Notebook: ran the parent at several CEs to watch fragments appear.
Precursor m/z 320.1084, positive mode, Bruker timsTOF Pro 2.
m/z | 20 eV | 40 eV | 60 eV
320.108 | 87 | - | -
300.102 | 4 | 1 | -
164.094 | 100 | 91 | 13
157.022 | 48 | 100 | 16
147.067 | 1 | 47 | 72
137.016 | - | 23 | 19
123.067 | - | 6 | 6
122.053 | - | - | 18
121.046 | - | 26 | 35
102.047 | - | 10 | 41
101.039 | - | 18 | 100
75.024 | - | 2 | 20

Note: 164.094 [C7H10N5+] is the top peak at low CE, replaced by 101.039 [C8H5+] once the energy is high.
What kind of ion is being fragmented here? [M+H]+. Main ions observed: 164.094 C7H10N5+; 157.022 C8H7ClF+; 147.067 C7H7N4+; 137.016 C8H6Cl+; 122.053 C8H7F+; 121.046 C8H6F+; 101.039 C8H5+; 75.024 C6H3+. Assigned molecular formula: C15H15ClFN5. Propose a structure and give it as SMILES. Cc1nc(NC(C)c2ccc(F)cc2Cl)c2cnn(C)c2n1.
